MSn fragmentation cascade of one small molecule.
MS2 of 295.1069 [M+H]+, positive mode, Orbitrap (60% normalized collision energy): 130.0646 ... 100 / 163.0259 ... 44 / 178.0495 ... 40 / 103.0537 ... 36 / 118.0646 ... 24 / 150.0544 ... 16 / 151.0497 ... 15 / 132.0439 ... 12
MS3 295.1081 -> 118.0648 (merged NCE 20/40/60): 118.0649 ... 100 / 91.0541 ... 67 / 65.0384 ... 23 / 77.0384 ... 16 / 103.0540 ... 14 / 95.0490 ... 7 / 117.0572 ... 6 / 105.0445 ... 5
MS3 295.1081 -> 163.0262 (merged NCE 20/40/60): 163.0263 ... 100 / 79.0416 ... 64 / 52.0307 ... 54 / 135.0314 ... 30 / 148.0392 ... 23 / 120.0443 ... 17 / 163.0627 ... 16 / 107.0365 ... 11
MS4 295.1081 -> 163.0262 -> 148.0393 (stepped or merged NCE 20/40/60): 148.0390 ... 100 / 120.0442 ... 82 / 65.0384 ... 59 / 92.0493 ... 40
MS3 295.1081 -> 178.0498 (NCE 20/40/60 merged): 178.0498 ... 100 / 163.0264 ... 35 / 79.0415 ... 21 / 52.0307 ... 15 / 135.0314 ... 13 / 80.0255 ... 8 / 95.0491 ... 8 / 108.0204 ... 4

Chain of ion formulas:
C17H15N2O3+ -(C9H7NO3)-> C8H8N+
C17H15N2O3+ -(C9H10N)-> C8H5NO3+
C17H15N2O3+ -(C8H7N)-> C9H8NO3+
Predicted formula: C17H14N2O3. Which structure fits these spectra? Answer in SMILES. c12ccccc1N1C(=O)c3cc(OC)c(O)cc3N=CC1C2.
